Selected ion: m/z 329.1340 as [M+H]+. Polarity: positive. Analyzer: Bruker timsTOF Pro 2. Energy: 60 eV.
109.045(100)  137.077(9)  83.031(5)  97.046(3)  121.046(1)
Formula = C15H21FN2O3S
Diagnostic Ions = 109.045 = fluorobenzyl
Groups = amide; sulfonamide; benzene ring; pyrrolidine; aryl fluoride
Name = N-{1-[2-(3-fluorophenyl)-2-methylpropanoyl]pyrrolidin-3-yl}methanesulfonamide
Smiles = CC(C)(C(=O)N1CCC(NS(C)(=O)=O)C1)c1cccc(F)c1
